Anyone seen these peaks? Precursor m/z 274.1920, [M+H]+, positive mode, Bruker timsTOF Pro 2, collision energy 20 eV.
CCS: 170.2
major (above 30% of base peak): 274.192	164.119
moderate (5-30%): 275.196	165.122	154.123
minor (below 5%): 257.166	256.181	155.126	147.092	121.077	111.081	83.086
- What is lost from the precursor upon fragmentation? H3N (ammonia) to 257.166
- Neutral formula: C16H23N3O
- Assigned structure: CC1(C)CC(C(=O)N2CCNC(c3cccnc3)C2)C1
